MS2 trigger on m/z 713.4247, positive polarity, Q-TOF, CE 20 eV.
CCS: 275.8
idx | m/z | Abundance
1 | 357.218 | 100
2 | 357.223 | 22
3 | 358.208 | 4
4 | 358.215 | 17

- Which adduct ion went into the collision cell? [2M+H]+
- Uncharged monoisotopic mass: 356.2100
- Formula: C21H28N2O3
